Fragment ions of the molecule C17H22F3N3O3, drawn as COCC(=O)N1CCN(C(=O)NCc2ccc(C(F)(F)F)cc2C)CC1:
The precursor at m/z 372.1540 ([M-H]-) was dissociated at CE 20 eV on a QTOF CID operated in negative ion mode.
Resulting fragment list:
high [>30%]:
372.154 [C17H21F3N3O3-] 157.099 [C7H13N2O2-]
mid [5-30%]:
214.048 [C10H7F3NO-]
low [<5%]:
186.055 88.040 [C3H6NO2-]
